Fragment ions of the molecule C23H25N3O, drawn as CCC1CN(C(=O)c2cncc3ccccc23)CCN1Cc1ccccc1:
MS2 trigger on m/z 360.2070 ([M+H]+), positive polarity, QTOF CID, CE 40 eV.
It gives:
over 30%: 91.055 128.050 156.045
5 to 30%: 253.135
up to 5%: 199.087 289.134 360.209
